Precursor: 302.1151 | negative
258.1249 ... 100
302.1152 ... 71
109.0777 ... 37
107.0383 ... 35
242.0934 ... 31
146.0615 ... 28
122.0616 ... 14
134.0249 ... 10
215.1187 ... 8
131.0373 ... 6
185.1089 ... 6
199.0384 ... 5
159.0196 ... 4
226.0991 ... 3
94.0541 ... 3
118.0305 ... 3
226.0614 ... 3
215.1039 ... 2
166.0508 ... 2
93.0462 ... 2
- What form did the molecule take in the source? [M-H]-
- Formula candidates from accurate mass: C15H17N3O4 (+1.6 ppm), C13H19F2N3OS (+2.3 ppm), C8H14F5N7 (-2.3 ppm); 37 CHNOPSFCl formulas within 10 ppm
- What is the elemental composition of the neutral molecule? C15H17N3O4
- What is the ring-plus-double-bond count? 9
- Putative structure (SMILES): COc1cc(NC(=O)c2cc(C(C)C)[nH]n2)ccc1C(=O)O
- Instrument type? Bruker timsTOF Pro 2
- CE: 20/40/60 eV combined
- Collision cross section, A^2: 176.9
